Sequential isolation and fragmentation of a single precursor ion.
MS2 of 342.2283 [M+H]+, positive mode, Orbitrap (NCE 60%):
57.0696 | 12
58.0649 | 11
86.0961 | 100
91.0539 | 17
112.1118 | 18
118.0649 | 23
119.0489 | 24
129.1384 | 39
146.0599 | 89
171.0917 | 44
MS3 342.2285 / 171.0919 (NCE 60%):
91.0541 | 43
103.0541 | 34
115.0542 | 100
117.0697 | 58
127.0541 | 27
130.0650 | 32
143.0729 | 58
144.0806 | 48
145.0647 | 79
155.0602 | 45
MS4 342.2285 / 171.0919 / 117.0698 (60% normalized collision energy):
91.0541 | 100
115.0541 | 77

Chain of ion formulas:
C19H28N5O+, minus C8H17N3O gives C11H11N2+, minus C2H2N2 gives C9H9+
formula	C19H27N5O
smiles	CC1(C)CN(C(=O)NCc2ccccc2Cn2cccn2)CCCN1
